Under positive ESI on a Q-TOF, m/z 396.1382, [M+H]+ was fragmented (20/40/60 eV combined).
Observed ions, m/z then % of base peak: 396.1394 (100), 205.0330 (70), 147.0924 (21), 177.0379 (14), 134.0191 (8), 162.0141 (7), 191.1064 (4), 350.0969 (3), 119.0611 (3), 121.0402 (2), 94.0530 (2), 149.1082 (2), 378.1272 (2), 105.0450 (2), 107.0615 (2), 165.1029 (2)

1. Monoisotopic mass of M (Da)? 395.1304
2. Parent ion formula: C21H22N3O3S+
3. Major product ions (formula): 350.0969 C19H16N3O2S+, 205.0330 C11H9O2S+, 177.0379 C10H9OS+, 147.0924 C9H11N2+, 134.0191 C8H6S+
4. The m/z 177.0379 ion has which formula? C10H9OS+
5. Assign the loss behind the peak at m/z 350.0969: C2H6O
6. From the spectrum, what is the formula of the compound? C21H21N3O3S
7. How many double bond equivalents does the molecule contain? 13
8. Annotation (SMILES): COc1ccc2sc(C(=O)NC3CCCN(c4cccnc4)C3=O)c(C)c2c1
